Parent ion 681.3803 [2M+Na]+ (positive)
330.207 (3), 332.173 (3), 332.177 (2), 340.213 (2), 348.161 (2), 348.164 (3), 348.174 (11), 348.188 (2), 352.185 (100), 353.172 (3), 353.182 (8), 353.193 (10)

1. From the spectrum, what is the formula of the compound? C16H23N7O
2. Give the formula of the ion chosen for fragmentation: C32H46N14NaO2+
3. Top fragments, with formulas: 352.185 C16H23N7NaO+
4. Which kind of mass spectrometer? Bruker timsTOF Pro 2
5. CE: 40 eV
6. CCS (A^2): 254.0
